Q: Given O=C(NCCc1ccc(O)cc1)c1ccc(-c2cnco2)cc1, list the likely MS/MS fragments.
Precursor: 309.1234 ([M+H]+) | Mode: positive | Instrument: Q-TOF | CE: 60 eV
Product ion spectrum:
77.0386 (90), 89.0386 (100), 91.0543 (39), 93.0703 (15), 102.0459 (4), 103.0544 (49), 116.0501 (17), 117.0341 (8), 121.0654 (17), 144.0457 (7), 172.0395 (6)
